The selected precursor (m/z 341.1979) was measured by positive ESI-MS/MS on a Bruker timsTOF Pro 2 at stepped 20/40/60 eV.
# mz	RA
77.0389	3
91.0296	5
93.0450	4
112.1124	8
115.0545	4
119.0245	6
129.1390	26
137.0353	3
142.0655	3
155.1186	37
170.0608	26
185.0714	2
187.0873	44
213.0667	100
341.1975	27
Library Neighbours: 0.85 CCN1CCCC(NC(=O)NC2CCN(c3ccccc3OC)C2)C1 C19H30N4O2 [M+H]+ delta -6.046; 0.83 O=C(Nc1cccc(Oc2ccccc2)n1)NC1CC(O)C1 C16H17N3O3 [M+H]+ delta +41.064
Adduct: [M+H]+
Neutral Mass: 340.1899
Formula: C19H24N4O2
Smiles: CN(C)C1CC(CNC(=O)Nc2cccc(Oc3ccccc3)n2)C1
